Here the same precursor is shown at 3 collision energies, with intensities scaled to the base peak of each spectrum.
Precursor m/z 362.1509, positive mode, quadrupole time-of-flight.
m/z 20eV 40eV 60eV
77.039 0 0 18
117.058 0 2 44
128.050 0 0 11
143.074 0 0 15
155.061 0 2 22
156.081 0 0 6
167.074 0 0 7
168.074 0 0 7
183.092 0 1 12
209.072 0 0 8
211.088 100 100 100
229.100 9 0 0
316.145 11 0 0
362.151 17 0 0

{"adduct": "[M+H]+", "fragments": "316.145 C20H18N3O+, 211.088 C13H11N2O+, 183.092 C12H11N2+, 155.061 C10H7N2+, 117.058 C8H7N+, 77.039 C6H5+", "formula": "C21H19N3O3", "smiles": "C1Cc2c(C(=O)NC(C(=O)O)c3ccccc3)nn(-c3ccccc3)c2C1", "name": "2-phenyl-2-({1-phenyl-1H,4H,5H,6H-cyclopenta[c]pyrazol-3-yl}formamido)acetic acid"}
